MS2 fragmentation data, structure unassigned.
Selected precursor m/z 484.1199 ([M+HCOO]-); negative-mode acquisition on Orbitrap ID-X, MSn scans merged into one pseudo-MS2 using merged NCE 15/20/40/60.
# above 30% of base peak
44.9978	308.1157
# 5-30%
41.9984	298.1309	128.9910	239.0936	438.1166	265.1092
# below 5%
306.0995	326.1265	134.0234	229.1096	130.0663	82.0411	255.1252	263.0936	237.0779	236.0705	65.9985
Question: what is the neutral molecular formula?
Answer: C22H19ClFN5O2
Question: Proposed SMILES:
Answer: Cc1cccc(Cn2cnc3c(cnn3CCNC(=O)c3c(F)cccc3Cl)c2=O)c1
